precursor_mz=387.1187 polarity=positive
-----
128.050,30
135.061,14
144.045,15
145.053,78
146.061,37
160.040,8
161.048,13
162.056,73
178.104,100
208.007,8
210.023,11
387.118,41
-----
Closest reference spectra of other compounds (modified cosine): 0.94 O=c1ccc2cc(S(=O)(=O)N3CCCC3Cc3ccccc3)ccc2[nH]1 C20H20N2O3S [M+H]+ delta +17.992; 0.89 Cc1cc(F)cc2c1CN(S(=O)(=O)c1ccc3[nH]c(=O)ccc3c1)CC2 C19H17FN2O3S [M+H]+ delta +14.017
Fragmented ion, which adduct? [M+H]+
Molecular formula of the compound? C20H19FN2O3S
Precursor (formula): C20H20FN2O3S+
Please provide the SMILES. O=c1ccc2cc(S(=O)(=O)N3CCCC3Cc3ccc(F)cc3)ccc2[nH]1
Which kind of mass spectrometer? Bruker timsTOF Pro 2
CE: 40 eV
CCS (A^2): 183.0
